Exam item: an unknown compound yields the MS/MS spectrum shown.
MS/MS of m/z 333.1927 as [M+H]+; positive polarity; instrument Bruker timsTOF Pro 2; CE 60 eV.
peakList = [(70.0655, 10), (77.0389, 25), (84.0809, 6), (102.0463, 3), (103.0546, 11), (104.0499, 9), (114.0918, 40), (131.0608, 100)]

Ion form [M+H]+; neutral M computed as 333.1927 - 1.0073 = 332.1854.
Note: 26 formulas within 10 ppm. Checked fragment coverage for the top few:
C17H24N4O3 +1.8 ppm, 100%
C15H21FN8 -5.7 ppm, 80%
C13H20N10O +9.8 ppm, 100%
Fragment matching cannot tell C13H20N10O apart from C17H24N4O3; the correct formula is C17H24N4O3 (+1.8 ppm, RDBE 8).
Reading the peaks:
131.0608 C8H7N2+, loss of C9H18N2O3
114.0918 C6H12NO+, loss of C11H13N3O2
84.0809 C5H10N+, loss of C12H15N3O3
77.0389 C6H5+, loss of C11H20N4O3; phenyl
70.0655 C4H8N+, loss of C13H17N3O3
Fragment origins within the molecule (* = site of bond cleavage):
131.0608 *Cc1ccc2cn[nH]c2c1
114.0918 *CCN1CCOCC1
Solution: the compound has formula C17H24N4O3 and SMILES COC(=O)CN(CCN1CCOCC1)Cc1ccc2cn[nH]c2c1.
